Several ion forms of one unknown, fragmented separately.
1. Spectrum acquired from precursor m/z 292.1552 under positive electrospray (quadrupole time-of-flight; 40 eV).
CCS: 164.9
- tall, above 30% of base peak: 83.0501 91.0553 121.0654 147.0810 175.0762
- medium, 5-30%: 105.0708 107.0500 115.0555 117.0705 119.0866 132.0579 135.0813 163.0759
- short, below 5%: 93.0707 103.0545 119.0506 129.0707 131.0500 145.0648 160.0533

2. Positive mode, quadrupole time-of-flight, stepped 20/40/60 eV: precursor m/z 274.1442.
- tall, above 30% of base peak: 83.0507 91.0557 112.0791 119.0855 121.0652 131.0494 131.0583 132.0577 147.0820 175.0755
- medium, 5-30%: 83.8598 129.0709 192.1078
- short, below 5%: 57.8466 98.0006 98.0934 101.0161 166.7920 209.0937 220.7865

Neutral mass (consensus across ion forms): 291.1479 from 292.1552 as [M+H]+; 291.1475 from 274.1442 as [M+H-H2O]+
Formula: C16H21NO4
Fragments: from the [M+H]+ precursor, 175.0762 C11H11O2+; 147.0810 C10H11O+; 121.0654 C8H9O+; 91.0553 C7H7+; 83.0501 C5H7O+
Smiles: COc1ccccc1CC(CNC(=O)C1CC1C)C(=O)O
